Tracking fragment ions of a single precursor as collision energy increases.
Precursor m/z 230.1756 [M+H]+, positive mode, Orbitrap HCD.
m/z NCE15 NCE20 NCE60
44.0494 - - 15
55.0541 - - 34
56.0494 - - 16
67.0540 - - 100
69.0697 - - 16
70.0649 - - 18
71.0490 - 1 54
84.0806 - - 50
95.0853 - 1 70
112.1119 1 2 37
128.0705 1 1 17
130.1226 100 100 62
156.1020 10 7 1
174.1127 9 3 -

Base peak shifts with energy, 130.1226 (C7H16NO+) first, then 67.0540 (C5H7+) at the top of the ramp.
{"formula": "C12H23NO3", "class": "Piperidinecarboxylic acids and derivatives", "name": "Icaridin", "smiles": "C(C)(CC)OC(=O)N1CCCCC1CCO"}
